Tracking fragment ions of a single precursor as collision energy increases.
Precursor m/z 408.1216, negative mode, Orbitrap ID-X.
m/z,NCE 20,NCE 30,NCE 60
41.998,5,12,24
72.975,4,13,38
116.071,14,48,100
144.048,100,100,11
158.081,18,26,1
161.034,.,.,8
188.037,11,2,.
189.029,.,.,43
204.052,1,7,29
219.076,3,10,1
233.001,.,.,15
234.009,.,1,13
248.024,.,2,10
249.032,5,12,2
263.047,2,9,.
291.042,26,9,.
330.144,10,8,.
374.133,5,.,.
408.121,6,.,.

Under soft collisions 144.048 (C6H10NOS-) leads; under hard collisions 116.071 (C5H10NO2-) leads.
- Which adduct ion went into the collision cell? [M-H]-
- Which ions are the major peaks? 233.001 C10H5N2O3S-; 189.029 C9H5N2O3-; 188.037 C7H10NO3S-; 158.081 C7H12NO3-; 144.048 C6H10NOS-; 116.071 C5H10NO2-; 72.975 C2HOS-; 41.998 CNO-
- What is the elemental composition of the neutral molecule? C18H23N3O6S
- Compound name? rac-(2S)-2-[[2-[(6,7-dimethoxy-4-oxo-3H-quinazolin-2-yl)methylsulfanyl]acetyl]amino]-3-methyl-butanoic acid
- Assigned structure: COc1cc2[nH]c(CSCC(=O)NC(C(=O)O)C(C)C)nc(=O)c2cc1OC
